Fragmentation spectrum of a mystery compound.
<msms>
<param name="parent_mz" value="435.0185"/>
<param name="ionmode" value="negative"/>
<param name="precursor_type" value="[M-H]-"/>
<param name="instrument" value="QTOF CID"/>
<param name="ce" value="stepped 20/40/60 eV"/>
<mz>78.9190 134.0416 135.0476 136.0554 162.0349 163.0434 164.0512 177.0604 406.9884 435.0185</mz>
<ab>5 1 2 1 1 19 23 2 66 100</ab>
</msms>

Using [M-H]-, the arithmetic 435.0185 + 1.0073 gives 436.0258 Da for M.
Elemental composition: C19H18BrFN2O2S, +0.3 ppm, RDBE 11.
Consistent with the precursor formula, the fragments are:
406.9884 C17H13BrFN2O2S-, loss of ethylene (C2H4)
164.0512 C9H7FNO-, loss of C10H10BrNOS
163.0434 C9H6FNO-, loss of C10H11BrNOS
78.9190 Br-, loss of C19H17FN2O2S; bromide
Structural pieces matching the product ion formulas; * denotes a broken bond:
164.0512 *c1cc2c(cc1F)NC(=O)CC2
163.0434 *c1cc2c(cc1F)NC(=O)CC2
Pretty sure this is N-{[1-(5-bromothiophen-2-yl)cyclobutyl]methyl}-7-fluoro-2-oxo-1,2,3,4-tetrahydroquinoline-6-carboxamide, C19H18BrFN2O2S, SMILES O=C1CCc2cc(C(=O)NCC3(c4ccc(Br)s4)CCC3)c(F)cc2N1.
